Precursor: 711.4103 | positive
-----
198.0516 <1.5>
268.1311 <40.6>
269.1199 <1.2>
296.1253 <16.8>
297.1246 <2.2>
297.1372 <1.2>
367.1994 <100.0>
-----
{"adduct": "[2M+Na]+", "formula": "C20H28N2O3", "groups": "amide, benzene ring, pyrrolidine", "smiles": "CC(OCC1CC1)C(=O)NC(Cc1ccccc1)C(=O)N1CCCC1", "instrument": "Bruker timsTOF Pro 2", "collision_energy": "60 eV", "ccs": "276.6"}
